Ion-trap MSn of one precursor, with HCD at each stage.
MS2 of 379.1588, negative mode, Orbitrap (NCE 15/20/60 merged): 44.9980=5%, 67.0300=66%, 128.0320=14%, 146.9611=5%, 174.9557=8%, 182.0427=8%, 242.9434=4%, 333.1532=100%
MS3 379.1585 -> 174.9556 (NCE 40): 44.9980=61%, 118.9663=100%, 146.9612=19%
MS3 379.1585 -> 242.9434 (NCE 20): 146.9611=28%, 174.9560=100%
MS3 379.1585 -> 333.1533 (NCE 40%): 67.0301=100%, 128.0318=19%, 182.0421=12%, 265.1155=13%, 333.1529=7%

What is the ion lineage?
C18H21F2N4O3- -(CH2O2)-> C17H19F2N4O-
How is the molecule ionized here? [M+HCOO]-. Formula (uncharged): C17H20F2N4O. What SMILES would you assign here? CC(C(=O)Nc1ccc(F)c(F)c1)N1CCCC(n2cccn2)C1.
